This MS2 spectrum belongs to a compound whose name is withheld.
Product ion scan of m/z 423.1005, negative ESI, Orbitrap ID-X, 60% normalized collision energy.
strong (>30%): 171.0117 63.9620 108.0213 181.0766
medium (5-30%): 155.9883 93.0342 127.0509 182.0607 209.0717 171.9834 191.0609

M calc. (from [M-H]-): 423.1005 + 1.0073 = 424.1078 Da
My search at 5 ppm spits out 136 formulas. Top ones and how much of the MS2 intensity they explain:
C15H17FN8O4S +0.1 ppm, 100%
C16H21N6O4PS -1.1 ppm, 100%
C17H21ClN6O3S -1.6 ppm, 100%
C22H20N2O5S -3.6 ppm, 100%
Candidate C22H20N2O5S preferred (-3.6 ppm, RDBE 14); candidates such as C15H17FN8O4S achieve the same coverage only with more heteroatom kinds.
What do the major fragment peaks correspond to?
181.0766 C12H9N2-, loss of C10H10O5S
171.0117 C7H7O3S-, loss of C15H12N2O2
155.9883 C6H4O3S-, loss of C16H15N2O2
93.0342 C6H5O-, loss of C16H14N2O4S
63.9620 O2S-, loss of C22H19N2O3
Pieces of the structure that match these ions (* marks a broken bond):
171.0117 *S(=O)(=O)c1ccc(OC)cc1
155.9883 *Oc1ccc(S(*)(=O)=O)cc1
93.0342 *Oc1ccc(*)cc1
Molecule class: Sulfanilides
Assigned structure COc1ccc(S(=O)(=O)N(C(C)=O)c2ccccc2C=Cc2cc[n+]([O-])cc2)cc1; molecular formula C22H20N2O5S.
